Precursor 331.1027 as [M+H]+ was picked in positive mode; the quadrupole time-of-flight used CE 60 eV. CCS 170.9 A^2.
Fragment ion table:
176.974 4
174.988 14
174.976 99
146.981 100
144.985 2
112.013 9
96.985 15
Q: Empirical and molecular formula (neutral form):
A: C15H17ClF2N2O2
Q: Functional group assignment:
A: amide, benzene ring, aryl fluoride, aryl chloride
Q: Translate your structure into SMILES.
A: NC(=O)CC1CCCN(C(=O)c2cc(F)c(Cl)cc2F)CC1
